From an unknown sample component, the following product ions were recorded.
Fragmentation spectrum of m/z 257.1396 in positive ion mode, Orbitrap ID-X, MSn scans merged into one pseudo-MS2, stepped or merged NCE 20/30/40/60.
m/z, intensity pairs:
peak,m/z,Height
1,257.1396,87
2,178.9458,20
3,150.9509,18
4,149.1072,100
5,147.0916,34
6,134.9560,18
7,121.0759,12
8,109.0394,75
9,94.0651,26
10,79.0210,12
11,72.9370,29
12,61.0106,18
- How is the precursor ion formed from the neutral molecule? [M+H]+
- Give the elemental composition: C14H16N4O
- What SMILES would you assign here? Cc1[nH]ncc1C(=O)N1CCCC1c1cccnc1
